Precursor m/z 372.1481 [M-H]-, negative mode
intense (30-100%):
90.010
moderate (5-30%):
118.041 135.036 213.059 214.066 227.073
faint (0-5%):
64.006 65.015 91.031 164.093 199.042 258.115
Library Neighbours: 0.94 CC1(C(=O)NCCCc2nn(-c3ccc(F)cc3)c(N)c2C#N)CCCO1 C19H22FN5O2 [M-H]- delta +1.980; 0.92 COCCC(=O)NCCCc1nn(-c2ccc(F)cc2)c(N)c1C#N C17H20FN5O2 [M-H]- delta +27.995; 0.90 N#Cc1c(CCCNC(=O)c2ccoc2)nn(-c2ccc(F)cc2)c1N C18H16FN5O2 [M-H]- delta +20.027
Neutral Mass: 373.1550
Candidate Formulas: C18H20FN5O3 (+1.0 ppm), C21H27NOS2 (+5.3 ppm), C10H25ClFN9OS (-5.8 ppm); 73 CHNOPSFCl formulas within 10 ppm
Formula: C18H20FN5O3
Groups: amide, nitrile, benzene ring, pyrazole, aryl fluoride
Smiles: N#Cc1c(CCCNC(=O)C2COCCO2)nn(-c2ccc(F)cc2)c1N
Instrument: Bruker timsTOF Pro 2
Collision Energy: 60 eV
Ccs: 180.0
